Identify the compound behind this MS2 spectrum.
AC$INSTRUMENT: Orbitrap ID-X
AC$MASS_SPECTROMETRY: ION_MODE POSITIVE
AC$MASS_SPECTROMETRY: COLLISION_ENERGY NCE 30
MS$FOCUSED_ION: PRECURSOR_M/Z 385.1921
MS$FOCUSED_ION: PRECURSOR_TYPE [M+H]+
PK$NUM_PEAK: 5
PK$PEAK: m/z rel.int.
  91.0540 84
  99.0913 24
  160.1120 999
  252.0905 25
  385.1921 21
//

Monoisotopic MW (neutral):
384.1838
Formula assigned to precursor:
C25H25N2O2+
Formula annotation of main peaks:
160.1120 C11H14N+; 91.0540 C7H7+
Identify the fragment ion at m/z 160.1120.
C11H14N+
The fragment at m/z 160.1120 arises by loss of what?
C14H11NO2
Diagnostic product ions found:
91.0540 = benzyl/tropylium
Based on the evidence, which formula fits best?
C25H24N2O2
RDBE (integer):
15
Moieties:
amide; ketone; tertiary amine; benzene ring; pyrrolidine
Top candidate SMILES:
C(=O)(c1ccccc1)c1ccccc1NC(=O)C1CCCN1Cc1ccccc1
